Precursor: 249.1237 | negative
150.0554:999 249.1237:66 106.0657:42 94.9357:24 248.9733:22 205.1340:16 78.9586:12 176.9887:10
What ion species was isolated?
[M-H]-
What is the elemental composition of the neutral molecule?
C13H18N2O3
Precursor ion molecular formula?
C13H17N2O3-
Annotate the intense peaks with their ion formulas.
150.0554 C8H8NO2-; 106.0657 C7H8N-
Precursor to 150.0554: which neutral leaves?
C5H9NO
Structure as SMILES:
Cc1ccc(C(=O)O)cc1NC(=O)NC(C)(C)C
Instrument:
Orbitrap ID-X
Which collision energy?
NCE 20
